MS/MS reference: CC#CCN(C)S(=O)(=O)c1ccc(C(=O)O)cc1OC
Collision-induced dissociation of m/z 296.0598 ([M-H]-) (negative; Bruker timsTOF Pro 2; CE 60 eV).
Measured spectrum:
(63.9629,47) (64.9710,58) (92.0270,63) (92.9884,21) (93.0345,100) (93.9969,26) (108.0218,70) (156.9964,20)
CCS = 167.8
